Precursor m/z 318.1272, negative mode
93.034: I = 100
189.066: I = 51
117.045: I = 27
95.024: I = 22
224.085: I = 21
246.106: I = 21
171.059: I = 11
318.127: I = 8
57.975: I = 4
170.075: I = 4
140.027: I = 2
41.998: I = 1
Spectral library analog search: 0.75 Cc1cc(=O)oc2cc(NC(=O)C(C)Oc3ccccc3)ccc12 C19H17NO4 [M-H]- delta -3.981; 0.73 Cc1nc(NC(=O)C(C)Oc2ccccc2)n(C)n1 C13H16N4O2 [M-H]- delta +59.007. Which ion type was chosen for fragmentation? [M-H]-. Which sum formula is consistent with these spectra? C16H21N3O2S. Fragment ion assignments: 246.106 C13H16N3S-, 224.085 C10H14N3OS-, 170.075 C7H12N3S-, 93.034 C6H5O-. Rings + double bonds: 8. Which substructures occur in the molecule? amide; benzene ring. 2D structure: c1(NC(=O)C(C)Oc2ccccc2)nnc(CC(C)(C)C)s1. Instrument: Orbitrap ID-X. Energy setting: NCE 45.
